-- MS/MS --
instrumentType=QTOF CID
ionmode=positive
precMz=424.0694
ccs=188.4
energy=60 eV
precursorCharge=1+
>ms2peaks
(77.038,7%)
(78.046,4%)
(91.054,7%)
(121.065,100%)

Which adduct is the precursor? [M+H]+. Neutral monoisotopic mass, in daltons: 423.0616. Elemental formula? C18H22BrN3O2S. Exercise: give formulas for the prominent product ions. 121.065 C8H9O+; 91.054 C7H7+; 78.046 C6H6+; 77.038 C6H5+. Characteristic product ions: 121.065 = methoxybenzyl; 91.054 = benzyl/tropylium; 77.038 = phenyl. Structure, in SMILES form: COc1ccc(CN2CCCN(C(=O)c3nc(C)sc3Br)CC2)cc1.
